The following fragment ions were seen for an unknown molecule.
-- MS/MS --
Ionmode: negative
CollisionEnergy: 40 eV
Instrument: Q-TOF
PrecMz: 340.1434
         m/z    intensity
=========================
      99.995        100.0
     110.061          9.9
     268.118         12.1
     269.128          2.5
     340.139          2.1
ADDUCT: [M-H]-
FORMULA: C16H24ClN3O3
SMILES: CCN(CC(=O)O)C1CCN(C(=O)c2cc(Cl)cn2CC)CC1
